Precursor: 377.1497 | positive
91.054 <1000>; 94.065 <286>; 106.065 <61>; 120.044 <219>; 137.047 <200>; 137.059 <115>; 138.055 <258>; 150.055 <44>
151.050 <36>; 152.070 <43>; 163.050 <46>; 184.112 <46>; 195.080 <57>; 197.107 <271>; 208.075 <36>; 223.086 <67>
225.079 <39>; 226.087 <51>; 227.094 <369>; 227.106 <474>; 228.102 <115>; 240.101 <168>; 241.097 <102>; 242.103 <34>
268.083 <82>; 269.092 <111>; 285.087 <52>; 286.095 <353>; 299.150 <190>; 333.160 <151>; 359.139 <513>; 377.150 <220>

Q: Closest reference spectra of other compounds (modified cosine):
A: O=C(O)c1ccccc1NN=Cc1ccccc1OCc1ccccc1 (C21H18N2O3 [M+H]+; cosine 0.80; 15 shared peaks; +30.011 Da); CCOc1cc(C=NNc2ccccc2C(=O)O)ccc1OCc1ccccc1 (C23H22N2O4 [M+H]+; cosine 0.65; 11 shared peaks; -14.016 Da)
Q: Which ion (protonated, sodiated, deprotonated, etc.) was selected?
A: [M+H]+
Q: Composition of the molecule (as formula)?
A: C22H20N2O4
Q: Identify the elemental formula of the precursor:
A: C22H21N2O4+
Q: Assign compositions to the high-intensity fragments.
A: 359.139 C22H19N2O3+; 286.095 C15H14N2O4+; 227.094 C14H13NO2+; 197.107 C13H13N2+; 138.055 C7H8NO2+; 120.044 C7H6NO+; 94.065 C6H8N+; 91.054 C7H7+
Q: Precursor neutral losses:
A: H2O (water) to 359.139
Q: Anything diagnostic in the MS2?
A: 91.054 = benzyl/tropylium
Q: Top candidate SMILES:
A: COc1cccc(C=NNc2ccccc2C(=O)O)c1OCc1ccccc1
Q: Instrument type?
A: Orbitrap ID-X
Q: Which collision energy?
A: NCE 20%
